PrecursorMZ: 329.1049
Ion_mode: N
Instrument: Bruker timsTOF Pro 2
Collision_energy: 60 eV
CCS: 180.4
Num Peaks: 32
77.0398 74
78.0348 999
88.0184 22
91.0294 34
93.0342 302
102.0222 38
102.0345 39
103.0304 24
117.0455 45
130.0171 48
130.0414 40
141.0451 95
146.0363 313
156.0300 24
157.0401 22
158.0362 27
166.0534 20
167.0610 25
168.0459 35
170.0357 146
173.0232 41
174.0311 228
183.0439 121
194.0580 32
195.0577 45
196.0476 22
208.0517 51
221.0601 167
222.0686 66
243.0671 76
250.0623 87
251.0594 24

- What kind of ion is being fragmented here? [M-H]-
- Formula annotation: C19H14N4O2
- SMILES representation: O=C(Nc1cc(-c2ccoc2)nn1-c1ccccc1)c1cccnc1
